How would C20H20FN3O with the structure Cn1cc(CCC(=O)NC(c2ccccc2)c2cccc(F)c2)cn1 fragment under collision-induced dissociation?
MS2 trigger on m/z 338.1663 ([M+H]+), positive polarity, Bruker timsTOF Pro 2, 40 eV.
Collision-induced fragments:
165.0705 | 100 / 170.0529 | 3 / 183.0611 | 13 / 185.0768 | 86
